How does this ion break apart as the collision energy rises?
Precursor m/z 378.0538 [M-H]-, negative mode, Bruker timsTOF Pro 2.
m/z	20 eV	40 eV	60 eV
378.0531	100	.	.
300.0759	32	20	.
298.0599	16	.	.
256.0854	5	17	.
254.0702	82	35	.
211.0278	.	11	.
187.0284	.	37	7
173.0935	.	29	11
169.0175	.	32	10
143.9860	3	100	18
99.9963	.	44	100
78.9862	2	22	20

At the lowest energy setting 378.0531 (C13H17ClN3O6S-) is the base peak; at the highest, 99.9963 (C4H3ClN-) is.
{"fragments": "300.0759 C12H15ClN3O4-, 298.0599 C12H13ClN3O4-, 256.0854 C11H15ClN3O2-, 254.0702 C11H13ClN3O2-, 211.0278 C9H8ClN2O2-, 173.0935 C7H13N2O3-, 169.0175 C7H6ClN2O-, 99.9963 C4H3ClN-", "formula": "C13H18ClN3O6S", "smiles": "C1C(CN(CC(=O)O)S(C)(=O)=O)OCCN1C(=O)c1cc(Cl)c[nH]1"}
